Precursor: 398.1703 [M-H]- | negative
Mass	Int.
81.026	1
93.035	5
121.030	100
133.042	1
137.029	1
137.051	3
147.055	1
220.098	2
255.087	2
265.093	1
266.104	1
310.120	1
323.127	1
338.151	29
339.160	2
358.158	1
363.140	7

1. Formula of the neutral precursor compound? C19H24F3N3O3
2. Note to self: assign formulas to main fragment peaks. 363.140 C18H19F2N3O3-; 338.151 C19H20N3O3-; 121.030 C7H5O2-; 93.035 C6H5O-
3. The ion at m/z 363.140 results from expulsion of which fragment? CH4F
4. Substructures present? phenol, methoxy, tertiary amine, benzene ring, morpholine, pyrazole, trifluoromethyl
5. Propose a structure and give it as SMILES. COc1ccc(CN2CCOCC2c2c(C)nn(CC(F)(F)F)c2C)cc1O
6. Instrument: Bruker timsTOF Pro 2
7. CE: 40 eV
8. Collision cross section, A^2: 185.6
